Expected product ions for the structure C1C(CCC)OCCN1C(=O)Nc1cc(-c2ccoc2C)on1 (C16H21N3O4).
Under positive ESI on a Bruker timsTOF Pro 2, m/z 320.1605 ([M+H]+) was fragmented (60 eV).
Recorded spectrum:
65.038 8 C5H5+
69.070 6 C5H9+
69.993 28
70.029 59 C3H4NO+
74.060 9 C3H8NO+
80.049 18 C5H6N+
88.040 8 C3H6NO2+
92.050 19 C6H6N+
93.057 6 C6H7N+
95.050 9 C6H7O+
108.044 14 C6H6NO+
109.029 100 C6H5O2+
120.044 35 C7H6NO+
124.051 7 C5H6N3O+
135.056 33 C7H7N2O+
136.040 6 C7H6NO2+
